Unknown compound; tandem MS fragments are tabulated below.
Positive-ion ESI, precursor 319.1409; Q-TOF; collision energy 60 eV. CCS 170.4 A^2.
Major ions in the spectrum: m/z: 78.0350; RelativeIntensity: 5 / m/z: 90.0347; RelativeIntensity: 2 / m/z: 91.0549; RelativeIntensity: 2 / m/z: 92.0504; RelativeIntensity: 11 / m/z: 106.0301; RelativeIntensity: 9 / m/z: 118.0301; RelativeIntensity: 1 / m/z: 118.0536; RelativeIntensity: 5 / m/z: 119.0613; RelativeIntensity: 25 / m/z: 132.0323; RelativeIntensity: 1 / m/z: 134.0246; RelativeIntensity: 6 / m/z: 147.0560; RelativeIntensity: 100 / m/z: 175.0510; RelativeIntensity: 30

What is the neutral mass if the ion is [M+H]+? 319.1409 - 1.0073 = 318.1336 Da.
Taking C15H18N4O4 from the 43 candidates at 10 ppm (+2.6 ppm error, RDBE 9).
MS2 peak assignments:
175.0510 C9H7N2O2+, loss of C6H12N2O2
147.0560 C8H7N2O+, loss of C7H12N2O3
119.0613 C7H7N2+, loss of C8H12N2O4
118.0536 C7H6N2+, loss of C8H13N2O4
106.0301 C6H4NO+, loss of C9H15N3O3
92.0504 C6H6N+, loss of C9H13N3O4
78.0350 C5H4N+, loss of C10H15N3O4
The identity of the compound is CNC(=O)C1CN(C(=O)c2cn(C)nc2-c2ccoc2)CCO1, formula C15H18N4O4.
